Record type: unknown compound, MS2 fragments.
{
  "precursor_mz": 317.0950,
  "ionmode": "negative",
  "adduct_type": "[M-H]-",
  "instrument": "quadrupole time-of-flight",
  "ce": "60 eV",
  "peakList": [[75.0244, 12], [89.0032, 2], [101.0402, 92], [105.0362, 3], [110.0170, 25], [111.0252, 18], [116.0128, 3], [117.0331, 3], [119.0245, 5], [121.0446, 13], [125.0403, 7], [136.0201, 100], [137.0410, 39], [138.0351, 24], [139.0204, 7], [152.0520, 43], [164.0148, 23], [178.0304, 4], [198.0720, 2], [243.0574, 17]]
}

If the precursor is [M-H]-, then M = 317.0950 + 1.0073 = 318.1023 Da.
Mass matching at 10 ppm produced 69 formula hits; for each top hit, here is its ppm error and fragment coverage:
C16H15FN2O4 +2.2 ppm, 100%
C12H14N8OS +3.6 ppm, 100%
C14H12F2N6O -5.6 ppm, 100%
The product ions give C16H15FN2O4 and C12H14N8OS the same support; formula: C16H15FN2O4 (+2.2 ppm, RDBE 10).
My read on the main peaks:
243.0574 C13H8FN2O2-, loss of C3H6O2 (methyl acetate or propionic acid)
152.0520 C8H7FNO-, loss of C8H7NO3
138.0351 C10H4N-, loss of C6H10FNO4
137.0410 C8H6FO-, loss of C8H8N2O3
111.0252 C6H4FO-, loss of C10H10N2O3
110.0170 C6H3FO-, loss of C10H11N2O3
101.0402 C8H5-, loss of C8H9FN2O4
Proposed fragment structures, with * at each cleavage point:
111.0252 *Oc1ccc(*)cc1F
110.0170 *Oc1ccc(*)cc1F
The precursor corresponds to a C16H15FN2O4 species with structure COc1ccc(C(C)NC(=O)c2ccnc(C(=O)O)c2)cc1F.
Remember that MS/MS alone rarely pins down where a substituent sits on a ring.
